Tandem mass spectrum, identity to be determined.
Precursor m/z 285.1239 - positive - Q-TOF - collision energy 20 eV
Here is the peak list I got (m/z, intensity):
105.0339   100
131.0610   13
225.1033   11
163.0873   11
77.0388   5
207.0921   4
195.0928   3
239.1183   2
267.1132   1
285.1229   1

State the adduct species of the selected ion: [M+H]+. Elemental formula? C16H16N2O3. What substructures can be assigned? amide, methoxy, benzene ring. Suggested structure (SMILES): COCC(=O)Nc1ccccc1NC(=O)c1ccccc1.
